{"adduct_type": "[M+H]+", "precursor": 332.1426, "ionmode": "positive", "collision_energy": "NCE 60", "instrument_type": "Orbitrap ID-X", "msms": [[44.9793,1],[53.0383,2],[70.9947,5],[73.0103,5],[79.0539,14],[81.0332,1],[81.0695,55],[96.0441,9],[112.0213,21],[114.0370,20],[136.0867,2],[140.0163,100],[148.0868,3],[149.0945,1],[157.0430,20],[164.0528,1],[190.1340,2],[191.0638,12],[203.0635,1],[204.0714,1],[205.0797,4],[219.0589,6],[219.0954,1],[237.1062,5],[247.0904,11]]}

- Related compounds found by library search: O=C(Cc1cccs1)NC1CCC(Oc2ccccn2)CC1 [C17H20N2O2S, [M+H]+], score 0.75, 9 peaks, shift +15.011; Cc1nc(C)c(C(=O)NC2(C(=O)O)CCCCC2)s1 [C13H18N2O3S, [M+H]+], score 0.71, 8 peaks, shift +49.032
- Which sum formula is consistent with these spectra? C17H21N3O2S
- PRECURSOR_FORMULA: C17H22N3O2S+
- For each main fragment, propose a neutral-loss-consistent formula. 157.0430 C6H9N2OS+; 140.0163 C6H6NOS+; 114.0370 C5H8NS+; 112.0213 C5H6NS+; 81.0695 C6H9+
- Substructures: amide; pyridine; thiazole
- Structure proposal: Cc1nc(C)c(C(=O)NC2CCC(Oc3ccccn3)CC2)s1
